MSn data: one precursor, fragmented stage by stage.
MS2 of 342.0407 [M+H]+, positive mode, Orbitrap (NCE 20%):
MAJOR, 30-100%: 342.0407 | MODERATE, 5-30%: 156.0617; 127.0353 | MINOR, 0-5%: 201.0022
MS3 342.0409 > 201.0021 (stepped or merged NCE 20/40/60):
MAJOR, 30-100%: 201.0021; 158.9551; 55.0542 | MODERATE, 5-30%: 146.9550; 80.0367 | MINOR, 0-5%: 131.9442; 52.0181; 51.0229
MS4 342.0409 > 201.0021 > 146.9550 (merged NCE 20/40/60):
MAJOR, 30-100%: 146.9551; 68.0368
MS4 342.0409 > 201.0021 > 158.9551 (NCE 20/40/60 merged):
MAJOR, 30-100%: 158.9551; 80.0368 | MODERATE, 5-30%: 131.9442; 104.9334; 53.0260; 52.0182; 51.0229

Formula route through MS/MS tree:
C14H15BrF2N3+ -(C7H5F2N)-> C7H10BrN2+ -(C4H6)-> C3H4BrN2+
C14H15BrF2N3+ -(C7H5F2N)-> C7H10BrN2+ -(C3H6)-> C4H4BrN2+
{"formula": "C14H14BrF2N3", "smiles": "Brc1cnn(CC2CN(Cc3ccc(F)c(F)c3)C2)c1"}
